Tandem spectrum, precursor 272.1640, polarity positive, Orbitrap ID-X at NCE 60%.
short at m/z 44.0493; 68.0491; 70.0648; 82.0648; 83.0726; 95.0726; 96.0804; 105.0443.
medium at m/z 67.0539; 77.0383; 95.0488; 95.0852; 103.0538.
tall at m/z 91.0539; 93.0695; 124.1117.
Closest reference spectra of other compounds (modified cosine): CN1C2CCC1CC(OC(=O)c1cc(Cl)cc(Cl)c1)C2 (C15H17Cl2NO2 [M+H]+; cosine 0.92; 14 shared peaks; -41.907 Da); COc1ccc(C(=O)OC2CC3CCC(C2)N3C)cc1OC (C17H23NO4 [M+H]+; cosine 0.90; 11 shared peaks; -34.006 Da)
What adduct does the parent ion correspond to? [M+H]+
Candidate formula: C17H21NO2
For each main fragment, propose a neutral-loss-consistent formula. 124.1117 C8H14N+, 103.0538 C8H7+, 93.0695 C7H9+, 91.0539 C7H7+, 67.0539 C5H7+
Can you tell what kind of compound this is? Tropane alkaloids
Which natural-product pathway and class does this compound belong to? Alkaloids; Ornithine alkaloids; Tropane alkaloids
Elucidated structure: C=C(C(=O)OC1CC2CCC(C1)N2C)c1ccccc1
What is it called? Atropamine (Apoatropin)
